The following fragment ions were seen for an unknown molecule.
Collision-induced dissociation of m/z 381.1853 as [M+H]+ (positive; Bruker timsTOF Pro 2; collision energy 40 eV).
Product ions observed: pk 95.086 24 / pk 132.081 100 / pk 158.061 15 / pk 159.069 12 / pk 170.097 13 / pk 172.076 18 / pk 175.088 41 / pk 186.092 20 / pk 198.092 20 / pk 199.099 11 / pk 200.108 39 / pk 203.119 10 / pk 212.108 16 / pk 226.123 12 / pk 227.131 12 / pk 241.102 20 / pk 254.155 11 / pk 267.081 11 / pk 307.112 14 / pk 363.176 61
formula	C19H28N2O4S
smiles	CC(C)C1OCCC1C(=O)N1CCCc2ccc(S(=O)(=O)N(C)C)cc21
